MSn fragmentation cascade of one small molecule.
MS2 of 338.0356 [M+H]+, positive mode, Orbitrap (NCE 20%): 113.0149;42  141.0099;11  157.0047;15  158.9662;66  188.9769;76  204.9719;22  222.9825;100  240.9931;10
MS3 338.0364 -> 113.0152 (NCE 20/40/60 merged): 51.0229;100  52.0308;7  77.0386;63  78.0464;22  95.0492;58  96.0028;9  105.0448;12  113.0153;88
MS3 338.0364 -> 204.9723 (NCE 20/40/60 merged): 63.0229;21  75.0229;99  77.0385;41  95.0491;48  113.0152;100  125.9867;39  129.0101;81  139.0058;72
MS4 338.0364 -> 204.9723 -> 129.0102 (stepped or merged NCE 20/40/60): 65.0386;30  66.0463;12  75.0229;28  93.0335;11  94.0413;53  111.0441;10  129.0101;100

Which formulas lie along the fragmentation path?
C14H13ClN3O3S+ -(C8H7N3O3S)-> C6H6Cl+
C14H13ClN3O3S+ -(C7H7N3)-> C7H6ClO3S+ -(CO2S)-> C6H6ClO+
Neutral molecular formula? C14H12ClN3O3S
SMILES: COc1ccc(Cl)cc1S(=O)(=O)n1nnc2cc(C)ccc21
Compound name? 1-(5-chloro-2-methoxybenzenesulfonyl)-5-methyl-1H-1,2,3-benzotriazole
